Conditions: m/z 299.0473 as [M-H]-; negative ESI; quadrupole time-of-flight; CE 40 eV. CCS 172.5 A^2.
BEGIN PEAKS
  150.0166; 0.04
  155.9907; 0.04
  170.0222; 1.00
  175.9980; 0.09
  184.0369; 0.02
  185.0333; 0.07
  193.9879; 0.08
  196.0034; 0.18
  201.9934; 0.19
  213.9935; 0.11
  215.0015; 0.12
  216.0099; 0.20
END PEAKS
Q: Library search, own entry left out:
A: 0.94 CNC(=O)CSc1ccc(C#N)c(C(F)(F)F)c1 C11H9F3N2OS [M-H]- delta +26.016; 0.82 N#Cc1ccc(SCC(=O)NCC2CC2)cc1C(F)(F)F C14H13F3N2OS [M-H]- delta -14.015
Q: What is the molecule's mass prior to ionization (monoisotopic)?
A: 300.0544
Q: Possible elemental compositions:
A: C8H17N2O6PS (+0.3 ppm), C13H11F3N2OS (+0.5 ppm), C10H18ClFN2OS2 (+4.2 ppm), C11H18Cl2O5 (+4.8 ppm); 65 CHNOPSFCl formulas within 10 ppm
Q: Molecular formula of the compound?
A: C13H11F3N2OS
Q: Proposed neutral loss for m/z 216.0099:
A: C4H5NO
Q: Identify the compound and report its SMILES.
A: C=CCNC(=O)CSc1ccc(C#N)c(C(F)(F)F)c1
